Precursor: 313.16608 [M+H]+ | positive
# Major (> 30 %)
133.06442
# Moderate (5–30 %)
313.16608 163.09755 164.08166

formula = C17H20N4O2
rdbe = 10
smiles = c1nccnc1C(=O)NCCCNC(=O)c1ccc(C)c(C)c1
name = N-{3-[(3,4-dimethylbenzoyl)amino]propyl}-2-pyrazinecarboxamide
instrument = Orbitrap ID-X
collision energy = NCE 20
